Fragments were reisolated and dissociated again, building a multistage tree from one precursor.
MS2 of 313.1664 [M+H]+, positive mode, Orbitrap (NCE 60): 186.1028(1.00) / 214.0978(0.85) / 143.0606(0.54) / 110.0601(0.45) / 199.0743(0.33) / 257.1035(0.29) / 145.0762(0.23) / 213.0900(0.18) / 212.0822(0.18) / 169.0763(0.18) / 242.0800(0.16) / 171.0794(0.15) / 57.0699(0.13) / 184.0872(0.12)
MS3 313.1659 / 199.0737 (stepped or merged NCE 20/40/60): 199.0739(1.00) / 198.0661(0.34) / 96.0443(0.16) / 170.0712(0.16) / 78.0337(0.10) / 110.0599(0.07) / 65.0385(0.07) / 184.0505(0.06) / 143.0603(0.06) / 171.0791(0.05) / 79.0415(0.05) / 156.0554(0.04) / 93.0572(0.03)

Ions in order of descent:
C17H21N4O2+, minus C6H12NO gives C11H9N3O+
Molecular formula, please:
C17H20N4O2
Elucidated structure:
CCC(C)NC(=O)c1cc2c(=O)n3cccc(C)c3nc2n1C
